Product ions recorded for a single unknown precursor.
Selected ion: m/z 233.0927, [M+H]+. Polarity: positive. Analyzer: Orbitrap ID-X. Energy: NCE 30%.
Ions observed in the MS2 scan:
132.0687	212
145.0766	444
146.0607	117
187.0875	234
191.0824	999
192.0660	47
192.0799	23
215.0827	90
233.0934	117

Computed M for [M+H]+: 233.0927 - 1.0073 = 232.0854
Entry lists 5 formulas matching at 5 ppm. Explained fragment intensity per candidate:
C9H13FN2O4 -2.2 ppm, 1%
C12H12N2O3 +2.7 ppm, 99%
C10H14F2N2S +3.7 ppm, 12%
m/z 191.0824: C10H11N2O2+ (C12H12N2O3); unassigned (C10H14F2N2S).
Given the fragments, C12H12N2O3 is the most plausible formula (+2.7 ppm; RDBE 8).
Fragment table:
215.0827 C12H11N2O2+, loss of water (H2O)
191.0824 C10H11N2O2+, loss of ketene (C2H2O)
187.0875 C11H11N2O+, loss of formic acid (or H2O + CO) (CH2O2)
146.0607 C9H8NO+, loss of C3H5NO2
145.0766 C9H9N2+, loss of C3H4O3
132.0687 C8H8N2+, loss of C4H5O3
Substructure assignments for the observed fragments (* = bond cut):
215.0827 *C(=O)Cn1ccc2c(NC(C)=O)cccc21
191.0824 *Nc1cccc2c1ccn2CC(=O)O
187.0875 *Cn1ccc2c(NC(C)=O)cccc21
145.0766 *Cn1ccc2c(N*)cccc21
The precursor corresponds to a C12H12N2O3 species with structure CC(=O)Nc1cccc2c1ccn2CC(=O)O.
